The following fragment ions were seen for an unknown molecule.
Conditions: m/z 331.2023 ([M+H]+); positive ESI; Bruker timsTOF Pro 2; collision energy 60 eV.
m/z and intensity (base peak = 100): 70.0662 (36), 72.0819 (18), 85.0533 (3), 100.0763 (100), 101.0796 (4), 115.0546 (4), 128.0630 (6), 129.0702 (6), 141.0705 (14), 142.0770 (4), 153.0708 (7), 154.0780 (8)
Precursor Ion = C19H27N2O3+
Formula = C19H26N2O3
Rdbe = 8
Groups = amide, tertiary amine, benzene ring, piperidine, morpholine
Smiles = CN1CCOC(C(=O)N2CCC3(CC2)OCCc2ccccc23)C1
